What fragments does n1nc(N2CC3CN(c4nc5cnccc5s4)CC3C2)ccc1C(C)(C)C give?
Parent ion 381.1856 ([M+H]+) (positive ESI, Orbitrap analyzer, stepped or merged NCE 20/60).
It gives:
381.1853 100 C20H25N6S+
202.1339 29 C12H16N3+
137.0167 14 C6H5N2S+
204.0591 14 C10H10N3S+
245.0857 14 C12H13N4S+
202.0434 11 C10H8N3S+
137.1072 10 C8H13N2+
178.0434 8 C8H8N3S+
365.1540 8 C19H21N6S+
122.0837 8 C7H10N2+
164.1182 7 C9H14N3+
219.0826 7 C11H13N3S+
245.1762 6 C14H21N4+
164.0276 5 C7H6N3S+
218.1653 5 C13H20N3+
216.1496 5 C13H18N3+
325.1232 4 C16H17N6S+
246.0935 4 C12H14N4S+
216.0592 4 C11H10N3S+
178.1339 4 C10H16N3+
